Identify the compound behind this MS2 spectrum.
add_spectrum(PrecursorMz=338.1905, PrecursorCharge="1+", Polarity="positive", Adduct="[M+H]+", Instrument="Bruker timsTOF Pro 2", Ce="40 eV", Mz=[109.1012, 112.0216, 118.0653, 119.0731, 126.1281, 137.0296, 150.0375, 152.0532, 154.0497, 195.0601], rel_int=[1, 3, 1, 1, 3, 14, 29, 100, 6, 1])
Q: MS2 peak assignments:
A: 152.0532 C8H10NS+; 150.0375 C8H8NS+; 137.0296 C7H7NS+
Q: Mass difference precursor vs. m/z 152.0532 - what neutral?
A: C9H18N2O2
Q: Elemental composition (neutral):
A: C17H27N3O2S
Q: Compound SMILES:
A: Cc1cnc(C(NC(=O)NCC2(O)CCCCCC2)C2CC2)s1
